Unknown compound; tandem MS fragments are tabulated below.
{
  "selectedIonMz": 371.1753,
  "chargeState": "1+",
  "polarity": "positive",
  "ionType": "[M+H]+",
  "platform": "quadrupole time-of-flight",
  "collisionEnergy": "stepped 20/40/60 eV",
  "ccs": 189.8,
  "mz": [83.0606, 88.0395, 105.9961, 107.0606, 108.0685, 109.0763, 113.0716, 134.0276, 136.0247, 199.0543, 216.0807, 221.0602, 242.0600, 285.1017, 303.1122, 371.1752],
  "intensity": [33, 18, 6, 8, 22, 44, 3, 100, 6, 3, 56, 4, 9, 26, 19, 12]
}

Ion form [M+H]+; neutral M computed as 371.1753 - 1.0073 = 370.1680.
The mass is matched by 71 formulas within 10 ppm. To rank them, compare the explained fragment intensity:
C16H26N4O4S +1.5 ppm, 99%
C17H19FN8O +3.9 ppm, 95%
C10H27N8O3PS +4.3 ppm, 95%
C11H27ClN8O2S +3.8 ppm, 94%
C14H20F2N8O2 +0.8 ppm, 88%
The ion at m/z 105.9961 discriminates the candidates: C16H26N4O4S gives C2H4NO2S+, while C17H19FN8O offers no subformula.
Best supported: C16H26N4O4S, mass error +1.5 ppm, RDBE 6.
Fragment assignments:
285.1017 C11H17N4O3S+, loss of C5H10O
134.0276 C4H8NO2S+, loss of C12H19N3O2
109.0763 C6H9N2+, loss of C10H18N2O4S
108.0685 C6H8N2+, loss of C10H19N2O4S
83.0606 C4H7N2+, loss of C12H20N2O4S
Substructures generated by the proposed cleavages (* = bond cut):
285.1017 *CCNC(=O)N1CCS(=O)(=O)CC1c1cnn(C)c1
134.0276 *C1CS(=O)(=O)CCN1*
109.0763 *CC(*)c1cnn(C)c1
108.0685 *CC(*)c1cnn(C)c1
Candidate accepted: Cn1cc(C2CS(=O)(=O)CCN2C(=O)NCCOC2CCCC2)cn1, C16H26N4O4S.
